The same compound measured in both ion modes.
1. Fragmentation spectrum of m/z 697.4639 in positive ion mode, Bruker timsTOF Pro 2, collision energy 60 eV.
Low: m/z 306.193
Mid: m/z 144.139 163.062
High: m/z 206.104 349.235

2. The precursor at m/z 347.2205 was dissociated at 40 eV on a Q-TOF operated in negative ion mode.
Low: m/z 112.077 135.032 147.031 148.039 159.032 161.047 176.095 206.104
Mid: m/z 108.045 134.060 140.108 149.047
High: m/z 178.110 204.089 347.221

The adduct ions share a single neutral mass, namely 348.2283 from 697.4639 as [2M+H]+, 348.2278 from 347.2205 as [M-H]-.
- Determine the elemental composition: C17H28N6O2
- Assign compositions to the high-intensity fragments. from the [2M+H]+ precursor, 349.235 C17H29N6O2+, 206.104 C9H12N5O+, 163.062 C7H7N4O+, 144.139 C8H18NO+
- Predicted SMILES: O=C(Nc1cnc(N2CCNCC2)nc1)N1CCCC(CCO)CC1
